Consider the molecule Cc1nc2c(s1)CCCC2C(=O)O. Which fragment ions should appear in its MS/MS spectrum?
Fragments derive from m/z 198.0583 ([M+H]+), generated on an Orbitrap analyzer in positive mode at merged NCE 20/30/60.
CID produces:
peak_mz: [44.9792, 58.9949, 67.0540, 77.0384, 78.0462, 94.0650, 95.0490, 111.0263, 118.0652, 152.0528, 198.0583]
rel: [4, 3, 20, 2, 3, 4, 13, 35, 2, 100, 20]
